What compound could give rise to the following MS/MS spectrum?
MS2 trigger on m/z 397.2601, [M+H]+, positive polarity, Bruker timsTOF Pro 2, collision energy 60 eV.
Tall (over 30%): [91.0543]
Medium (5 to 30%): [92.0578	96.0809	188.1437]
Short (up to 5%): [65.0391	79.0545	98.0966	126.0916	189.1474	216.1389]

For [M+H]+ the neutral molecule weighs 397.2601 - 1.0073 = 396.2528.
With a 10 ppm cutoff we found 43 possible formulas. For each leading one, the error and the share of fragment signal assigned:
C23H32N4O2 +0.8 ppm, 100%
C20H33FN4O3 -2.1 ppm, 100%
C21H37N2O3P -3.4 ppm, 100%
C16H29FN10O +4.6 ppm, 100%
Parsimony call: C23H32N4O2 (+0.8 ppm, RDBE 10) beats C20H33FN4O3, which covers the fragments equally but needs more heteroatom kinds.
Key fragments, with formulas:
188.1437 C13H18N+, loss of C10H15N3O2
96.0809 C6H10N+, loss of C17H23N3O2
91.0543 C7H7+, loss of C16H26N4O2; benzyl/tropylium
Bond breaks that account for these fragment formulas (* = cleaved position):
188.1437 *C1(C)CCN(Cc2ccccc2)CC1
96.0809 *N1CCC(*)(C)CC1
91.0543 *Cc1ccccc1
Hit: rac-1-benzyl-N-[(1R,2R)-2-hydroxy-4-[(1H-pyrazol-1-yl)methyl]cyclopentyl]-4-methylpiperidine-4-carboxamide, C23H32N4O2, CC1(C(=O)NC2CC(Cn3cccn3)CC2O)CCN(Cc2ccccc2)CC1
